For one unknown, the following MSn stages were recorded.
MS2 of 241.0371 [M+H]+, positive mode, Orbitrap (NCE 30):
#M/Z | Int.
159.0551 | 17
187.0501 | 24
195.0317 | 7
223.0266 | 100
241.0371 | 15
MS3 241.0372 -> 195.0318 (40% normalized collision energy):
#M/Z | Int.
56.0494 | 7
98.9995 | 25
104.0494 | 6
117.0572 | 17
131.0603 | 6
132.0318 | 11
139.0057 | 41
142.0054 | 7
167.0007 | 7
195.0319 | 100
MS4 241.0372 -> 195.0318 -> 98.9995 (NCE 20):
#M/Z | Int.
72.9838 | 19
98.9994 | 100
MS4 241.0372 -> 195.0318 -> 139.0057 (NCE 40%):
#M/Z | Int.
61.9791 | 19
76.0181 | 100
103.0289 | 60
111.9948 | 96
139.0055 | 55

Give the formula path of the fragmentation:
C10H10ClN2O3+ -(CH2O2)-> C9H8ClN2O+ -(C3H4O)-> C6H4ClN2+
Formula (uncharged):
C10H9ClN2O3
Report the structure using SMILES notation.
c1c(C(=O)O)ccc(Cl)c1N1CCNC1=O
